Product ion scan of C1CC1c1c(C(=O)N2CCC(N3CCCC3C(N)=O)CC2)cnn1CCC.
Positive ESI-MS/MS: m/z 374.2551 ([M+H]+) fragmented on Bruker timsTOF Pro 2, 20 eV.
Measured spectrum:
(110.0965; 3) C7H12N+;(149.1077; 3) C9H13N2+;(177.1027; 100) C10H13N2O+;(180.1495; 3) C10H18N3+;(196.1443; 6) C10H18N3O+;(329.2341; 7) C19H29N4O+;(374.2557; 85) C20H32N5O2+
Ion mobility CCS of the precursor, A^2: 197.4
